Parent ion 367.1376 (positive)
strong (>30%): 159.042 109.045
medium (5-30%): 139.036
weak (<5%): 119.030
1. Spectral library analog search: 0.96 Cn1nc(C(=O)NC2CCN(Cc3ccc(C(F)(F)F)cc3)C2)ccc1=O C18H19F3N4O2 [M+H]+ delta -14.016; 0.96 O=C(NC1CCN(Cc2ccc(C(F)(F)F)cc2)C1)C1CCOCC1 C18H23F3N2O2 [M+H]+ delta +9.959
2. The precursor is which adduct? [M+H]+
3. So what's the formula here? C17H17F3N4O2
4. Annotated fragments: 159.042 C8H6F3+, 139.036 C8H5F2+, 109.045 C7H6F+
5. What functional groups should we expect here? amide, tertiary amine, benzene ring, pyrrolidine, trifluoromethyl
6. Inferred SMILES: O=C(NC1CCN(Cc2ccc(C(F)(F)F)cc2)C1)c1ccc(=O)[nH]n1
7. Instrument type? Bruker timsTOF Pro 2
8. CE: 60 eV
9. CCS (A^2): 188.8
